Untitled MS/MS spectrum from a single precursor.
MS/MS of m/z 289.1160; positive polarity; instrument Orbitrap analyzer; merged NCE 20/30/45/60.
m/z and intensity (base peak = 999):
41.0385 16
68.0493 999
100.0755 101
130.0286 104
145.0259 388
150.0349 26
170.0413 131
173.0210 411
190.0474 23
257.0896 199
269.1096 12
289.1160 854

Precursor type [M+H]+; M(neutral) = 289.1160 - 1.0073 = 288.1087 Da.
Of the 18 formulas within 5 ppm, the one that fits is C13H15F3N2O2 (+0.6 ppm, RDBE 6).
How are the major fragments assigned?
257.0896 C12H12F3N2O+, loss of methanol (CH4O)
173.0210 C8H4F3O+, loss of C5H12N2O
170.0413 C8H6F2NO+, loss of C5H10FNO
145.0259 C7H4F3+, loss of C6H12N2O2
130.0286 C8H4NO+, loss of C5H12F3NO
100.0755 C5H10NO+, loss of C8H6F3NO
68.0493 C4H6N+, loss of C9H10F3NO2
The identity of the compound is COC1CNCC1NC(=O)c1ccccc1C(F)(F)F, formula C13H15F3N2O2.
